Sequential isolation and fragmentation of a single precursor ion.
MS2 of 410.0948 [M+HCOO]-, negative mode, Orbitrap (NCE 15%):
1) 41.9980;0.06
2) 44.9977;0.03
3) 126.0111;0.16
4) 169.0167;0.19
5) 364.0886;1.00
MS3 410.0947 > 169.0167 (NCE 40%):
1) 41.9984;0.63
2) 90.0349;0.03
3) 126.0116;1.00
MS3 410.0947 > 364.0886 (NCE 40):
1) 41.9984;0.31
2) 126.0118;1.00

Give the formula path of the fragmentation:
C18H21ClN3O4S- -(C11H15NO3S)-> C7H6ClN2O-
C18H21ClN3O4S- -(CH2O2)-> C17H19ClN3O2S-
1. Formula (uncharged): C17H20ClN3O2S
2. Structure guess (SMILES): O=C(NCC(c1cccs1)N1CCOCC1)Nc1cccc(Cl)c1
